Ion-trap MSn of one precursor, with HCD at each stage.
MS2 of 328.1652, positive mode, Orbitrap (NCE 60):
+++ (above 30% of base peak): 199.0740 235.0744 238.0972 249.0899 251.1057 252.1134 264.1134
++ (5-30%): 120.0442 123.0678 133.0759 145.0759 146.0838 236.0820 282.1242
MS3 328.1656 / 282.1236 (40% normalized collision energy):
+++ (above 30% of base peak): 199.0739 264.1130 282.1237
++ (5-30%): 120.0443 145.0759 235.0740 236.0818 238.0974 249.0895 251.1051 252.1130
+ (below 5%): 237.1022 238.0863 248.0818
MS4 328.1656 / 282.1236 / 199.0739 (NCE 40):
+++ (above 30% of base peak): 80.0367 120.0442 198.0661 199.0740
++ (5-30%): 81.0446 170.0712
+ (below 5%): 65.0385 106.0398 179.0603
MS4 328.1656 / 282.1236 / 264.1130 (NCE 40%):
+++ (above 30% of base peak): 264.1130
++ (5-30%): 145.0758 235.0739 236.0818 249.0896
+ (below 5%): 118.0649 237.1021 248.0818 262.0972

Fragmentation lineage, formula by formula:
C18H22N3O3+, minus C2H6O gives C16H16N3O2+, minus C5H7O gives C11H9N3O+
C18H22N3O3+, minus C2H6O gives C16H16N3O2+, minus H2O gives C16H14N3O+
{"adduct": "[M+H]+", "formula": "C18H21N3O3", "smiles": "CCOc1ccccc1NC(=O)c1cc(C2CCOCC2)ncn1", "name": "N-(2-Ethoxyphenyl)-6-(oxan-4-yl)pyrimidine-4-carboxamide"}
